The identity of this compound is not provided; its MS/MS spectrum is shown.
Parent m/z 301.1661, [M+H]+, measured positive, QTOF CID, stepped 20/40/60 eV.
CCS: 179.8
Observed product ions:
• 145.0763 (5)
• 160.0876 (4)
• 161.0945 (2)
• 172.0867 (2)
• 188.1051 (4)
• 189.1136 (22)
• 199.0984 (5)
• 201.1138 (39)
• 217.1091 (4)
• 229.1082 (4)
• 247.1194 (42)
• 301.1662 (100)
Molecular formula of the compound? C16H20N4O2. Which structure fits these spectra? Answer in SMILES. Cc1nnc(-c2cccc(NC(=O)COCC3CC3)c2)n1C. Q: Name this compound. 2-(cyclopropylmethoxy)-N-[3-(4,5-dimethyl-4H-1,2,4-triazol-3-yl)phenyl]acetamide.
